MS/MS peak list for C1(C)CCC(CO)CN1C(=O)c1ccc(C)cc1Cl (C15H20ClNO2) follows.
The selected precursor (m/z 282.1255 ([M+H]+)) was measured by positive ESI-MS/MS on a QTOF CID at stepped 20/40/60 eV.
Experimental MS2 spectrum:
89.0391 9 | 90.0464 3 | 99.0002 5 | 112.1133 3 | 125.0161 32 | 153.0110 100 | 282.1259 33
CCS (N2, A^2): 238.9
